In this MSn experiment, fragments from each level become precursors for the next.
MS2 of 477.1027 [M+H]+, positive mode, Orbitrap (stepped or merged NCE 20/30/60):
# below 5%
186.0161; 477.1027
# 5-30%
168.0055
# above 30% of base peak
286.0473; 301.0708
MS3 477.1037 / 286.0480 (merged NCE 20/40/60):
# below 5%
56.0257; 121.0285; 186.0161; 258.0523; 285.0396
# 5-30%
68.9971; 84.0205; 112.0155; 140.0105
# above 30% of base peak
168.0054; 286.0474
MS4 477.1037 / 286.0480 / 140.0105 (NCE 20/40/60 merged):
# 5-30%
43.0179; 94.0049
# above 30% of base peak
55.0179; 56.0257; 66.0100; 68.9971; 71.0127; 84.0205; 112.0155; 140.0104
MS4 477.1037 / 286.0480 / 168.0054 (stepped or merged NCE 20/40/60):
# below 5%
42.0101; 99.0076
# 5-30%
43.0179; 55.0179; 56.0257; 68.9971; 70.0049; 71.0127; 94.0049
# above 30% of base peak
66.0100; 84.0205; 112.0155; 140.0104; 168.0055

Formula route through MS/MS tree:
C22H21O12+, minus C7H11O6 gives C15H10O6+, minus C9H6O2 gives C6H4O4+
- Predicted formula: C22H20O12
- What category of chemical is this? Flavonoid glycosides
- Which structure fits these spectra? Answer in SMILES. COc1c(OC2OC(C(=O)O)C(O)C(O)C2O)cc2oc(-c3ccc(O)cc3)cc(=O)c2c1O
- Substance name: 6-O-Methylscutellarin
